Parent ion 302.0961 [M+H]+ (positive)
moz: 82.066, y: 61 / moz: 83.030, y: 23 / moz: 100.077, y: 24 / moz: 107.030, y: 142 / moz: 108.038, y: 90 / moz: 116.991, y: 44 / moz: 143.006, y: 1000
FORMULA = C14H17ClFNO3
FRAGMENTS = 143.006 C7H5ClF+; 108.038 C7H5F+; 107.030 C7H4F+
GROUPS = amide; alcohol; methoxy; benzene ring; pyrrolidine; aryl fluoride; aryl chloride
SMILES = c1(F)ccc(CC(=O)N2CC(OC)CC2CO)c(Cl)c1
NAME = 2-(2-chloro-4-fluorophenyl)-1-[(2S,4R)-2-(hydroxymethyl)-4-methoxypyrrolidin-1-yl]ethan-1-one
INSTRUMENT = Bruker timsTOF Pro 2
COLLISION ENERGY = 60 eV
CCS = 163.8
